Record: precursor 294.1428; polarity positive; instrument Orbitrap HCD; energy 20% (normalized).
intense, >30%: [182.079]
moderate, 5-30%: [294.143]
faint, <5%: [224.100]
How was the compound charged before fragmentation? [M+H]+. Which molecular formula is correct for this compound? C12H18F3N3O2. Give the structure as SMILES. CCCc1nc(CN2CCCC(O)(C(F)(F)F)C2)no1.
